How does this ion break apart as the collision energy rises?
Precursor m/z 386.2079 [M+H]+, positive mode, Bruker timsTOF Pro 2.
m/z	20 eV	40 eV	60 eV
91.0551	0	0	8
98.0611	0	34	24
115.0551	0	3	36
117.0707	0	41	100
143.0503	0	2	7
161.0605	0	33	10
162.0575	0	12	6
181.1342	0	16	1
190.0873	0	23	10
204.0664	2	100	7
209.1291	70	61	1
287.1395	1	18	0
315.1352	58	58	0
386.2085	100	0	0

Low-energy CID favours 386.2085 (C21H28N3O4+), whereas high-energy CID favours 117.0707 (C9H9+).
Fragmentation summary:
315.1352 C17H19N2O4+; 287.1395 C16H19N2O3+; 209.1291 C11H17N2O2+; 204.0664 C11H10NO3+; 190.0873 C11H12NO2+; 181.1342 C10H17N2O+; 162.0575 C9H8NO2+; 161.0605 C10H9O2+
Predicted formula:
C21H27N3O4
Library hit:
2-[1-(pyrrolidine-1-carbonyl)piperidine-3-carbonyl]-1,2,3,4-tetrahydroisoquinoline-5-carboxylic acid
Top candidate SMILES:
O=C(O)c1cccc2c1CCN(C(=O)C1CCCN(C(=O)N3CCCC3)C1)C2
